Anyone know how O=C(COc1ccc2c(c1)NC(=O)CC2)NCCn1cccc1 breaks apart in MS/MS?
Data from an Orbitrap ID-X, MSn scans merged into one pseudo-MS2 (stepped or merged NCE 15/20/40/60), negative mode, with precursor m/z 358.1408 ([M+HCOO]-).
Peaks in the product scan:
**30-100%** 44.998	66.035	120.045	162.056	254.130	312.135
**5-30%** 173.072	187.087
